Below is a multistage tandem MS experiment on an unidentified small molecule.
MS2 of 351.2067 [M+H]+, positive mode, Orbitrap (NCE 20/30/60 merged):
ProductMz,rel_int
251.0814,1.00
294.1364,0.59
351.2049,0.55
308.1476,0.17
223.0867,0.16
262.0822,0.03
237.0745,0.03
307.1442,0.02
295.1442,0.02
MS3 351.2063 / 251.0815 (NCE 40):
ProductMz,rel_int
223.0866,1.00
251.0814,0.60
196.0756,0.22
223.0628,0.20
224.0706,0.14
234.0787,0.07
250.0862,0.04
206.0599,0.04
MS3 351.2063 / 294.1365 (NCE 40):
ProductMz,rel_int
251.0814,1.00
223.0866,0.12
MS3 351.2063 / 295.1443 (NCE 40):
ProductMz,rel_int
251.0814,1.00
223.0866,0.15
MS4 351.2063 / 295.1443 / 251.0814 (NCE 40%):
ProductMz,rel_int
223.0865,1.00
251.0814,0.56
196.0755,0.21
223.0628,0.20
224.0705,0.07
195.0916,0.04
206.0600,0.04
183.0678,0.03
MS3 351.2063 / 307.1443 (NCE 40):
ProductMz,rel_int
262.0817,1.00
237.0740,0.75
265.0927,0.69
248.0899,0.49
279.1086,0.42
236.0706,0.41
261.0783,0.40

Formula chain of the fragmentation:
C22H27N2O2+, minus C7H16 gives C15H11N2O2+
C22H27N2O2+, minus C4H9 gives C18H18N2O2+
C22H27N2O2+, minus C4H8 gives C18H19N2O2+, minus C3H8 gives C15H11N2O2+
C22H27N2O2+, minus C3H8 gives C19H19N2O2+
1. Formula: C22H26N2O2
2. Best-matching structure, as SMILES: CCCCNc1ccc(NCCCC)c2c1C(=O)c1ccccc1C2=O
3. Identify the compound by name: Solvent blue 35
